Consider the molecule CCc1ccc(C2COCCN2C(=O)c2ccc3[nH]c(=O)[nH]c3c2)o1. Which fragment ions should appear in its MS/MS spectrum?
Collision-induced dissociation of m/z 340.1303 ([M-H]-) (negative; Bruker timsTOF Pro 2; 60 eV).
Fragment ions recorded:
131.025 [7](C7H3N2O-) 132.033 [100](C7H4N2O-) 145.041 [5](C8H5N2O-) 146.050 [6] 158.037 [52](C8H4N3O-) 172.054 [25](C9H6N3O-) 202.058 [11]
CCS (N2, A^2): 195.8
